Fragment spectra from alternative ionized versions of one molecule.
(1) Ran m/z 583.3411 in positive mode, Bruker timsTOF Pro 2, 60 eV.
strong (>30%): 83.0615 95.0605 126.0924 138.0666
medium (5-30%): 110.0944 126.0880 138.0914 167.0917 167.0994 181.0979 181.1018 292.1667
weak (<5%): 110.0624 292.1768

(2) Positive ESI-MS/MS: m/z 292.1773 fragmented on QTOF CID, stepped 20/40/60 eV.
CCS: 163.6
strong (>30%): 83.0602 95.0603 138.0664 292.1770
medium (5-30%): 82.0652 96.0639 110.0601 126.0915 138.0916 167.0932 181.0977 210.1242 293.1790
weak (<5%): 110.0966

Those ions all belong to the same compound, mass 291.1669 from 583.3411 as [2M+H]+, 291.1700 from 292.1773 as [M+H]+.
- What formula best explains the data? C14H21N5O2
- Fragmentation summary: from the [M+H]+ precursor, 167.0932 C7H11N4O+; 138.0664 C6H8N3O+; 126.0915 C7H12NO+; 95.0603 C5H7N2+; 83.0602 C4H7N2+
- Suggested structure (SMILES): CCc1noc(CC)c1CNC(=O)NCc1cnn(C)c1
